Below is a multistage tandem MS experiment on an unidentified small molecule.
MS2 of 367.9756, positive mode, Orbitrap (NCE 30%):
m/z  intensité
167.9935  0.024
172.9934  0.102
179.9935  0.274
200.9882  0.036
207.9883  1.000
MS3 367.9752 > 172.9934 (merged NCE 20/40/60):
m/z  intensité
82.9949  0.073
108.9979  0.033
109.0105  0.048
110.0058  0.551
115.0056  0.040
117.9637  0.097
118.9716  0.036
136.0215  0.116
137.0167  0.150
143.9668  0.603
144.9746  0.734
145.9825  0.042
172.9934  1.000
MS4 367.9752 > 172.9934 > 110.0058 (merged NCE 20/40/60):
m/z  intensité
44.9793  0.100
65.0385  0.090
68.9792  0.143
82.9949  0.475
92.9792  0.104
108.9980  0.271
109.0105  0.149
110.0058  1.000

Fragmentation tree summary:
C14H11ClN3OS3+ -(C8H5NOS2)-> C6H6ClN2S+ -(CH2ClN)-> C5H4NS+
Question: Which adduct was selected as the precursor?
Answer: [M+H]+
Question: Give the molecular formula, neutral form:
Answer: C14H10ClN3OS3
Question: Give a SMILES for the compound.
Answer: O=C(CSc1nc2ccccc2s1)NN=Cc1ccc(Cl)s1
